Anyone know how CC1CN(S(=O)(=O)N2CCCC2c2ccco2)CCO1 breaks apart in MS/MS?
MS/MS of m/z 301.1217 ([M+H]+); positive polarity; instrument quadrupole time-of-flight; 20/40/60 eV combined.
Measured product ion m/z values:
{72.082, 5}  {77.040, 29}  {79.055, 8}  {81.034, 3}  {91.055, 24}  {93.071, 18}  {98.061, 70}  {100.076, 3}  {102.092, 2}  {103.055, 30}  {107.050, 3}  {117.025, 11}  {121.066, 71}  {134.028, 4}  {136.076, 10}  {164.038, 16}  {169.134, 4}  {181.065, 8}  {233.096, 100}  {301.123, 6}
Ion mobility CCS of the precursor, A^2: 156.4
